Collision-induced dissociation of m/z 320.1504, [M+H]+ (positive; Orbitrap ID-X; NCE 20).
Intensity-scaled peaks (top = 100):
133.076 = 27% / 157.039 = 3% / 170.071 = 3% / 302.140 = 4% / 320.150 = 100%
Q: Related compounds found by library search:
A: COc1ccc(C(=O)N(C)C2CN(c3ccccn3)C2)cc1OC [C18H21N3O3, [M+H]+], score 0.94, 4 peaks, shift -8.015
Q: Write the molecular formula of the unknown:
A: C18H17N5O
Q: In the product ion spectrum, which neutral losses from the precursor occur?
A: H2O (water) to 302.140
Q: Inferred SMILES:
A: CN(C(=O)c1ccc2nccnc2c1)C1CN(c2ccccn2)C1
